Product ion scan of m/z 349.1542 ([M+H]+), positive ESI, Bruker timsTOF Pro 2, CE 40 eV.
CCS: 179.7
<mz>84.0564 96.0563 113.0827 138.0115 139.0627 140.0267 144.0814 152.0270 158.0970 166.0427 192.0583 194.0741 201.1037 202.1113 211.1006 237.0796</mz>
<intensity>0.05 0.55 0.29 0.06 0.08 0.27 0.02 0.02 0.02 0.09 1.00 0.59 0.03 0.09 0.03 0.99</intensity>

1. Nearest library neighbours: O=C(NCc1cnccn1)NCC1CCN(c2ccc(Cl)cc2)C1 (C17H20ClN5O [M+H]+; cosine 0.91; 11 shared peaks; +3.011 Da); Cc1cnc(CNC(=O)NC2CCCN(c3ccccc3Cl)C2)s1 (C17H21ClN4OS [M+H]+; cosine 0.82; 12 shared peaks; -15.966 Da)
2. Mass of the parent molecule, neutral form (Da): 348.1465
3. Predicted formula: C16H21ClN6O
4. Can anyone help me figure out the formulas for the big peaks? 237.0796 C12H14ClN2O+, 194.0741 C11H13ClN+, 192.0583 C11H11ClN+
5. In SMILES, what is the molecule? n1[nH]c(CNC(=O)NCC2CCN(c3ccccc3Cl)C2)nc1C
